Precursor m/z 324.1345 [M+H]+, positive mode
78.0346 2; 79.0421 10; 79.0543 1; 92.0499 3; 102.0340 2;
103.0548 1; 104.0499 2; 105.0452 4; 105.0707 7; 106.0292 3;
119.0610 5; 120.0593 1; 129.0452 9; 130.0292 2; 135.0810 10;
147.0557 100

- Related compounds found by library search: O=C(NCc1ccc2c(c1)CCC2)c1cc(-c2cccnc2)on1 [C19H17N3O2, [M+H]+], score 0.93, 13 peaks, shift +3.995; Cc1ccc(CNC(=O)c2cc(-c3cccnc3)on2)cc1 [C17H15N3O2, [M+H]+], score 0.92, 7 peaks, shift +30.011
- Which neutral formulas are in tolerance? C18H17N3O3 (+0.7 ppm), C13H20F3N3OS (-2.1 ppm), C9H22N7O2PS (-6.5 ppm); 44 CHNOPSFCl formulas within 10 ppm
- So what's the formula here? C18H17N3O3
- Peak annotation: 147.0557 C8H7N2O+; 135.0810 C9H11O+; 79.0421 C5H5N+
- Can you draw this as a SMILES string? COc1ccccc1C(C)NC(=O)c1cc(-c2cccnc2)on1
- MS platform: Bruker timsTOF Pro 2
- Which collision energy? 40 eV
- Collision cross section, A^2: 191.8
